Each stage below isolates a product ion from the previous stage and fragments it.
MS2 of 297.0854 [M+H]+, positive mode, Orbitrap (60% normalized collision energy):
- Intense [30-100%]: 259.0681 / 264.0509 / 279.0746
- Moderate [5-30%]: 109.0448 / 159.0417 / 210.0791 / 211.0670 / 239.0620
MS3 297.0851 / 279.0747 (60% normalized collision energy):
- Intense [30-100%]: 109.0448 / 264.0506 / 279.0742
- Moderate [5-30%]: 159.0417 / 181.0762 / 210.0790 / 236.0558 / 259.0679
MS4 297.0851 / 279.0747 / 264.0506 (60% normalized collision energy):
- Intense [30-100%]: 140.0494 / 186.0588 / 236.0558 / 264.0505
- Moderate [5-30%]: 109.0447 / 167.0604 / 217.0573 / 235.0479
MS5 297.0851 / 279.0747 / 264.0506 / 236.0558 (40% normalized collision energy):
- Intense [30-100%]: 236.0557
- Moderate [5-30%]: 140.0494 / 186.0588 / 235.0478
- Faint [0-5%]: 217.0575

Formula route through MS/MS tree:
C14H12F3N2O2+, minus H2O gives C14H10F3N2O+, minus CH3 gives C13H7F3N2O+, minus CO gives C12H7F3N2+
1. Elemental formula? C14H11F3N2O2
2. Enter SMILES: c1cc(Nc2ncccc2C(=O)O)c(C)c(C(F)(F)F)c1
3. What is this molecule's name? Flunixin
